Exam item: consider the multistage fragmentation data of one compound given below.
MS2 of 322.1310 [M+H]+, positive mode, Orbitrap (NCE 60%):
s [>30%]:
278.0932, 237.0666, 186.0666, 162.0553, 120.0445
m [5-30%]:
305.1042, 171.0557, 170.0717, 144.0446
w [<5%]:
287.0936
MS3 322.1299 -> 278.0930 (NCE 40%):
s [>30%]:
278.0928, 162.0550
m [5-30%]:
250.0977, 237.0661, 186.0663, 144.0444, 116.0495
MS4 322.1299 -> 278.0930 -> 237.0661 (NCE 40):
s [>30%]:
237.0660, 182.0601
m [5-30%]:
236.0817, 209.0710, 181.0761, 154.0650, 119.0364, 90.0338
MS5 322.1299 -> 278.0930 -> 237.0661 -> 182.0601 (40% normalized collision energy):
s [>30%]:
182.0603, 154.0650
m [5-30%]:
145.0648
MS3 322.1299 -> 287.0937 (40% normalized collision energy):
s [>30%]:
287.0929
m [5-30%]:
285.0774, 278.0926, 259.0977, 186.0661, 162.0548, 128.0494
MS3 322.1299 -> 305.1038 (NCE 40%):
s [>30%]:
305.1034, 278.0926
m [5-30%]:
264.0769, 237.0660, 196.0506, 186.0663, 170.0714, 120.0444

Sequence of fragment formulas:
C17H16N5O2+ -(CH4N2)-> C16H12N3O2+ -(C2H3N)-> C14H9N2O2+ -(C2HNO)-> C12H8NO+
C17H16N5O2+ -(H5NO)-> C17H11N4O+
C17H16N5O2+ -(H3N)-> C17H13N4O2+
Give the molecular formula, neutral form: C17H15N5O2
In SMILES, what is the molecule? NC(=O)c1ccccc1Nc1ccnc(Nc2cccc(O)c2)n1
